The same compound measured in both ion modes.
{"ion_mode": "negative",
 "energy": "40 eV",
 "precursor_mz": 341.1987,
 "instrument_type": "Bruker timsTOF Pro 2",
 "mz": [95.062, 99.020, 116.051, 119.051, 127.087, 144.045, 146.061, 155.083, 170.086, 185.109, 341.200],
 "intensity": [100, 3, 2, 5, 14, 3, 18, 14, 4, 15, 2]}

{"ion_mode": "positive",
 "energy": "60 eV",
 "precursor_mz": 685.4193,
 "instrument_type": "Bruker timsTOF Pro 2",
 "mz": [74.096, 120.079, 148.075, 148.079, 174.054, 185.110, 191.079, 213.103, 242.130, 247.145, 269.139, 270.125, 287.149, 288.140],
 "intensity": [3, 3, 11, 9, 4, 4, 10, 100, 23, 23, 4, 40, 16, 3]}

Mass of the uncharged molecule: 342.2060 from 341.1987 as [M-H]-; 342.2060 from 685.4193 as [2M+H]+.
formula	C19H26N4O2
fragments	from the [M-H]- precursor, 185.109 C12H13N2-; 155.083 C7H11N2O2-; 146.061 C9H8NO-; 127.087 C6H11N2O-; 95.062 C5H7N2-
smiles	c1(C(=O)NCC(=O)NC(C)(C)C)ccc(Cn2nc(C)cc2C)cc1
